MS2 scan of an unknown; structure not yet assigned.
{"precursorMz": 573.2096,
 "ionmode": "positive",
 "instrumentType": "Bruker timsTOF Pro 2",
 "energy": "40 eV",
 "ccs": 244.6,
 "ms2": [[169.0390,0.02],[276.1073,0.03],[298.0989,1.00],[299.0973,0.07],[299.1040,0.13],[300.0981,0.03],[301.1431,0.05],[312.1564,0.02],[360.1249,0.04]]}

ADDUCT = [2M+Na]+
FORMULA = C14H17N3OS
SMILES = Cc1cccc(NC(=O)c2sc(N(C)C)nc2C)c1
